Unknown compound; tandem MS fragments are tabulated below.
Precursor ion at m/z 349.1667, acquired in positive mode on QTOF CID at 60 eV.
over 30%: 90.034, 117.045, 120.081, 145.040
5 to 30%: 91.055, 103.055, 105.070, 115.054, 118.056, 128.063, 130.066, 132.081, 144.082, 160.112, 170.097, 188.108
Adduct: [M+H]+
Precursor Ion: C20H21N4O2+
Diagnostic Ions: 91.055 = benzyl/tropylium
Formula: C20H20N4O2
Rdbe: 13
Smiles: O=C(NC(CN1CCCC1=O)c1ccccc1)c1cccc2cn[nH]c12
